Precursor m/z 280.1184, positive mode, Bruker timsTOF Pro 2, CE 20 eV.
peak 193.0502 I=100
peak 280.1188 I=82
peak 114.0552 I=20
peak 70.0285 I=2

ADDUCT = [M+H]+
FORMULA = C14H17NO5
FRAGMENTS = 193.0502 C10H9O4+, 114.0552 C5H8NO2+
SMILES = COc1cc(C(=O)N2CCOCC2)cc2c1OCCO2
